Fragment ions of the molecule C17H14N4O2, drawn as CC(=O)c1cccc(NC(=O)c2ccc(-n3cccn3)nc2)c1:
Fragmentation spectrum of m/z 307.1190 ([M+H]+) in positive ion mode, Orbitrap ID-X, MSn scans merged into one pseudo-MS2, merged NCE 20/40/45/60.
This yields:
172.0505 100 <C9H6N3O+> / 307.1189 60 <C17H15N4O2+> / 117.0446 44 / 90.0337 34 <C6H4N+> / 63.0228 21 <C5H3+> / 144.0555 21 <C8H6N3+> / 135.0551 14 / 69.0445 10 <C3H5N2+> / 265.1084 6 <C15H13N4O+> / 66.0337 4 / 162.0661 4 / 64.0181 3
